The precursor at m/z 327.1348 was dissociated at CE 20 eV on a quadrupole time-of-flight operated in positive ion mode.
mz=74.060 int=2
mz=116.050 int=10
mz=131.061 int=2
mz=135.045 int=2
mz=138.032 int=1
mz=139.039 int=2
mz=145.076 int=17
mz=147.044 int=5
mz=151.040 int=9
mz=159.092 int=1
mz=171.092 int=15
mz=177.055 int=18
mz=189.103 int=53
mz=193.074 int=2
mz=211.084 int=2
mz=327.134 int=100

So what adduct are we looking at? [M+H]+. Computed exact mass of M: 326.1267. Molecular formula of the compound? C18H18N2O4. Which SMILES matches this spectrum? N#Cc1cccc(CNCC(O)COc2ccc3c(c2)OCO3)c1.
